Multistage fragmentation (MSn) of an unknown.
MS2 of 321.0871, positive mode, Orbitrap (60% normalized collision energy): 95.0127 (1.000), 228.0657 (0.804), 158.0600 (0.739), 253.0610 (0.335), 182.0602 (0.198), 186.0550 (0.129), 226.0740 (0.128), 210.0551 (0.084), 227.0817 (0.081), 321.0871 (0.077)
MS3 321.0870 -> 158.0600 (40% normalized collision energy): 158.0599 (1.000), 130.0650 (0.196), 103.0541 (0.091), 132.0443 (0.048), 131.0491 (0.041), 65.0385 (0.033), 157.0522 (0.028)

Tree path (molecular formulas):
C18H13N2O4+ -(C8H5NO3)-> C10H8NO+
{"adduct": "[M+H]+", "formula": "C18H12N2O4", "smiles": "O=C(Nc1ccc(-c2nc3ccccc3o2)c(O)c1)c1ccco1"}
